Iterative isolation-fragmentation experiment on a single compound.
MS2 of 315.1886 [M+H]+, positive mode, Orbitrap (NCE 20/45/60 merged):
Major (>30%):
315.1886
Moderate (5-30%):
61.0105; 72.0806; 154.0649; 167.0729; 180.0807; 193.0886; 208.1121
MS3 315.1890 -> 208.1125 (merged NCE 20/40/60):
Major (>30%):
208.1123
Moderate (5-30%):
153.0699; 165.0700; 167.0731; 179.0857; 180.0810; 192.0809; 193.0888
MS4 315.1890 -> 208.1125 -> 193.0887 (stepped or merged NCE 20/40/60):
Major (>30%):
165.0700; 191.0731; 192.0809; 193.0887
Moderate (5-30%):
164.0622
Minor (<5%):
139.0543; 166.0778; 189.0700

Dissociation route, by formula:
C19H27N2S+ -(C4H13NS)-> C15H14N+ -(CH3)-> C14H11N+
Chemical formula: C19H26N2S
Chemotaxonomic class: Organoheterocyclic compounds > Quinolines and derivatives > Indoloquinolines
Annotation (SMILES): CCCN1CC(CSC)CC2c3cccc4[nH]cc(c34)CC21
Which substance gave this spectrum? pergolide
